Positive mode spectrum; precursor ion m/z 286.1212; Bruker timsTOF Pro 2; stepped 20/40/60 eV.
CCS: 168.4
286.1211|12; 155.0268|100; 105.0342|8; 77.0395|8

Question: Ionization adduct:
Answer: [M+H]+
Question: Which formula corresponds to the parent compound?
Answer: C14H20ClNO3
Question: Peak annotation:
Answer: 155.0268 C8H8ClO+, 105.0342 C7H5O+, 77.0395 C6H5+
Question: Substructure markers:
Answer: 77.0395 = phenyl
Question: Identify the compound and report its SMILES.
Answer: c1(OC)ccc(CN2CCC(O)C(CO)C2)cc1Cl
